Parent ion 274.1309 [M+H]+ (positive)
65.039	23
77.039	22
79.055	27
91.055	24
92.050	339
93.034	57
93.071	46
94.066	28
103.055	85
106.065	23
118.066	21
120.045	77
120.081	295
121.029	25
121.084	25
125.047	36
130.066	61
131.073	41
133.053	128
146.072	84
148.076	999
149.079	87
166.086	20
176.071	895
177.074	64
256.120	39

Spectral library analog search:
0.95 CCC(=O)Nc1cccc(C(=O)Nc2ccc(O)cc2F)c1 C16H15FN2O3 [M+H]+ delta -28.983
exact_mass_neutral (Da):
273.1226
Which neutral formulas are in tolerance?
C10H16FN5O3 (-0.3 ppm), C8H18F3N5S (+0.4 ppm), C13H15N5O2 (+3.8 ppm), C7H17F2N5O4 (-4.5 ppm), C10H19N5O2S (-8.5 ppm); 18 CHNOPSFCl formulas within 10 ppm
Which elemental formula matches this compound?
C13H15N5O2
For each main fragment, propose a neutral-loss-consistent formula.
256.120 C13H14N5O+; 176.071 C10H10NO2+; 148.076 C9H10NO+; 131.073 C9H9N+; 130.066 C9H8N+; 120.081 C8H10N+; 120.045 C7H6NO+; 92.050 C6H6N+
Unsaturation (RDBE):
9
Tentative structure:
CCC(=O)Nc1cccc(C(=O)Nc2ncnn2C)c1
Which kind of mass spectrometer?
Bruker timsTOF Pro 2
CE:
40 eV
